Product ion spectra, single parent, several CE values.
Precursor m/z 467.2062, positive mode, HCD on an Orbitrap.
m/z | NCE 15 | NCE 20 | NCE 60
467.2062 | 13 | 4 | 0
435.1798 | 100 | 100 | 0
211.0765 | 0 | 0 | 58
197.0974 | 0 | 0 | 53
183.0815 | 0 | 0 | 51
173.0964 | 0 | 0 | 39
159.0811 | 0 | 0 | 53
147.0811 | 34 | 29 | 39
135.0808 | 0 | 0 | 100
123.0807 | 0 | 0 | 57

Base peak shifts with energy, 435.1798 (C26H27O6+) first, then 135.0808 (C9H11O+) at the top of the ramp.
Selected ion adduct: [M+H]+
Provide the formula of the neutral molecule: C27H30O7
Compound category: Lipids and lipid-like molecules > Prenol lipids
SMILES: COC(=O)CC1C2(C)C3=C(C)C(c4ccoc4)CC3OC2C2OC(=O)C3(C)C=CC(=O)C1(C)C23
Chemical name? Nimbolide
Most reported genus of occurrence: Azadirachta
